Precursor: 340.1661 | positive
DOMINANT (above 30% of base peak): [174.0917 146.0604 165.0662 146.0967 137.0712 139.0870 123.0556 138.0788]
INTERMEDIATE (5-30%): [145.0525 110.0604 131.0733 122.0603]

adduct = [M+H]+
neutral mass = 339.1583
candidate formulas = C13H27Cl2N5O (-1.3 ppm), C19H21N3O3 (+1.6 ppm), C9H22FN9O2S (-3.8 ppm), C14H21F4N3O2 (+5.4 ppm), C14H27F2N3S2 (-7.7 ppm); 44 CHNOPSFCl formulas within 10 ppm
formula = C19H21N3O3
smiles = CCOc1cccc2[nH]cc(CC(=O)NCc3ccncc3OC)c12
instrument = Bruker timsTOF Pro 2
collision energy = 40 eV
ccs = 177.1
